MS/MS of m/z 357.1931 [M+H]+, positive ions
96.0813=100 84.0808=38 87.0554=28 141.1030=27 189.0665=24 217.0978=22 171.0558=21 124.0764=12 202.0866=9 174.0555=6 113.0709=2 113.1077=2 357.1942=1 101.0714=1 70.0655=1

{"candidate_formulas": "C17H29N2O4P (-1.9 ppm), C18H29ClN2O3 (-2.4 ppm), C19H24N4O3 (+2.8 ppm), C11H28N6O5S (+4.6 ppm), C19H27ClF2N2 (+7.7 ppm); 49 CHNOPSFCl formulas within 10 ppm", "formula": "C19H24N4O3", "fragments": "189.0665 C10H9N2O2+, 141.1030 C7H13N2O+, 96.0813 C6H10N+, 87.0554 C3H7N2O+, 84.0808 C5H10N+", "diagnostic_ions": "84.0808 = tetrahydropyridinium (piperidine type)", "smiles": "CCOC(=O)c1cnc2ccccc2c1NC1CCN(CC(N)=O)CC1", "name": "ethyl 4-{[1-(carbamoylmethyl)piperidin-4-yl]amino}quinoline-3-carboxylate", "instrument": "Bruker timsTOF Pro 2", "collision_energy": "40 eV", "ccs": "187.7"}
